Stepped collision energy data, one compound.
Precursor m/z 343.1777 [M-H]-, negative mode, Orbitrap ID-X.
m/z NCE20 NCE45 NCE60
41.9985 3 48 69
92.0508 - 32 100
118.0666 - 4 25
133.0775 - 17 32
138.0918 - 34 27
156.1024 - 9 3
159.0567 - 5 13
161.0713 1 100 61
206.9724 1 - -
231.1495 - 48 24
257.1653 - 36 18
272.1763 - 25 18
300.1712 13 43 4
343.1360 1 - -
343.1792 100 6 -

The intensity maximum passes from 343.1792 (C18H23N4O3-) at low energy to 92.0508 (C6H6N-) at high energy.
Fragments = 300.1712 C17H22N3O2-, 272.1763 C16H22N3O-, 257.1653 C16H21N2O-, 231.1495 C14H19N2O-, 161.0713 C9H9N2O-, 159.0567 C9H7N2O-, 138.0918 C8H12NO-, 133.0775 C8H9N2-
Formula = C18H24N4O3
Smiles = C1(CCC(=O)Nc2cccc(C3(C)NC(=O)NC3=O)c2)CCNCC1
